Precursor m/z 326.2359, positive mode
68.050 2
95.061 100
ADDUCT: [M+H]+
FORMULA: C16H28FN5O
FRAGMENTS: 95.061 C5H7N2+
SMILES: N(C)(CC1CC(F)CN1Cc1ccnn1C)C(=O)N(C)C(C)C
INSTRUMENT: Bruker timsTOF Pro 2
COLLISION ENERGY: 60 eV
CCS: 173.1
